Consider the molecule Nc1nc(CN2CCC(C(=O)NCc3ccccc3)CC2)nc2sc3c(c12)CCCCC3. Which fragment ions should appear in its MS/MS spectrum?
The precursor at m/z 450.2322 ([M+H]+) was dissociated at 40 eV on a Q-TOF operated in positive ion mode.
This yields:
232.091;67% "C12H14N3S+", 315.165;14% "C17H23N4S+", 343.160;100% "C18H23N4OS+", 450.234;27% "C25H32N5OS+"
Ion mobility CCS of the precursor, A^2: 210.8
